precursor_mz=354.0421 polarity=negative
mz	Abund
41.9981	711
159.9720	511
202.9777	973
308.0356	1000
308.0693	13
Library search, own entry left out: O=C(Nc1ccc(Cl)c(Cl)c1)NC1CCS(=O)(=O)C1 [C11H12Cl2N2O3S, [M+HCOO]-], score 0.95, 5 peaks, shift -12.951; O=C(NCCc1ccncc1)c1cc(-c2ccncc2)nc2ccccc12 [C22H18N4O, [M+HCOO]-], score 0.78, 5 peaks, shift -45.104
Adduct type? [M+HCOO]-
Uncharged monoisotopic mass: 309.0436
Identify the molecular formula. C14H13Cl2N3O
Formula, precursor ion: C15H14Cl2N3O3-
Note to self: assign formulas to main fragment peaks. 308.0356 C14H12Cl2N3O-, 202.9777 C7H5Cl2N2O-, 159.9720 C6H4Cl2N-, 41.9981 CNO-
Report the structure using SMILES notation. O=C(NCCc1ccncc1)Nc1ccc(Cl)c(Cl)c1
Instrument: Orbitrap ID-X
Collision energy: NCE 20
